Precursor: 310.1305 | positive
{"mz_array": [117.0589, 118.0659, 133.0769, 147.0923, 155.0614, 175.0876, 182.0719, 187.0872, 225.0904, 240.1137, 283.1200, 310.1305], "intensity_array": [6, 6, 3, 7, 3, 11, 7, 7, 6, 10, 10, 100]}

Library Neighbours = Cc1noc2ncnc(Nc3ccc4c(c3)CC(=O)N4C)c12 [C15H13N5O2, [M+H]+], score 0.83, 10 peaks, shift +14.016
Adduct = [M+H]+
Candidate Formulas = C16H15N5O2 (+2.1 ppm), C13H19ClF3N3 (+4.1 ppm), C7H18F3N5O5 (-9.0 ppm); 32 CHNOPSFCl formulas within 10 ppm
Formula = C16H15N5O2
Fragments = 283.1200 C15H15N4O2+; 175.0876 C10H11N2O+; 147.0923 C9H11N2+
Groups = lactam; aniline nitrogen; benzene ring; pyrimidine
Smiles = Cc1noc2ncnc(Nc3ccc4c(c3)CCC(=O)N4C)c12
Instrument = Bruker timsTOF Pro 2
Collision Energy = stepped 20/40/60 eV
Ccs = 179.1
